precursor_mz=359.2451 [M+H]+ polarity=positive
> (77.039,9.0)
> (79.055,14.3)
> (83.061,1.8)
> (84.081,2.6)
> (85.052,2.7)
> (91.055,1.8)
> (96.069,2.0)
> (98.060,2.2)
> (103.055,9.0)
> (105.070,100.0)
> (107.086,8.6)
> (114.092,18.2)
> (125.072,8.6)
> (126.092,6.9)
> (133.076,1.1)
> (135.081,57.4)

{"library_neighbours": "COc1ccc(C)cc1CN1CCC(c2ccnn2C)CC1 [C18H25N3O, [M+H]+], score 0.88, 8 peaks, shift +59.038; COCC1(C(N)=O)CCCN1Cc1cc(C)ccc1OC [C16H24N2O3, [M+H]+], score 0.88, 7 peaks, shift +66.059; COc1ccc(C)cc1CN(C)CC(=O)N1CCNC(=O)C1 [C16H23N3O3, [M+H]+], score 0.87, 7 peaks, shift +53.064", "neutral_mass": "358.2369", "formula": "C20H30N4O2", "diagnostic_ions": "77.039 = phenyl", "smiles": "Cc1ccc(OC)c(CNCC2OCCN(CC)C2c2nccn2C)c1", "instrument": "Bruker timsTOF Pro 2", "collision_energy": "60 eV", "ccs": "187.3"}
